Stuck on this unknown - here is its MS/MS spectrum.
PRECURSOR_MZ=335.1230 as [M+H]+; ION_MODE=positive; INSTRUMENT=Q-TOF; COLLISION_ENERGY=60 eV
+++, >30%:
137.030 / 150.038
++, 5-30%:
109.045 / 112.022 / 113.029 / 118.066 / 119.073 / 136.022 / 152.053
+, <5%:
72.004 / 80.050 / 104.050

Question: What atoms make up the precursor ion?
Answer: C17H20FN2O2S+
Question: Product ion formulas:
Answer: 150.038 C8H8NS+; 137.030 C7H7NS+; 112.022 C5H6NS+
Question: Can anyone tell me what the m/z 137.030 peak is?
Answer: C7H7NS+
Question: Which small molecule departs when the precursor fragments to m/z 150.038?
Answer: C9H12FNO2
Question: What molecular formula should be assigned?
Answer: C17H19FN2O2S
Question: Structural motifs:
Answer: amide, methoxy, benzene ring, thiazole, aryl fluoride
Question: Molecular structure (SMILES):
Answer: COc1ccc(F)cc1CC(=O)NC(c1nc(C)cs1)C1CC1
Question: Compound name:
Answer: N-[cyclopropyl(4-methyl-1,3-thiazol-2-yl)methyl]-2-(5-fluoro-2-methoxyphenyl)acetamide
